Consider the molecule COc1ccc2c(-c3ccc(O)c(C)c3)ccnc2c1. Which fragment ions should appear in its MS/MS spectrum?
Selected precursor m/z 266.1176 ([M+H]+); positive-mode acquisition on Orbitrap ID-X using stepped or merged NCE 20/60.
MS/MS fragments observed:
{222.0918, 55} C15H12NO+, {223.0994, 878} C15H13NO+, {251.0945, 21} C16H13NO2+, {266.1176, 1000} C17H16NO2+
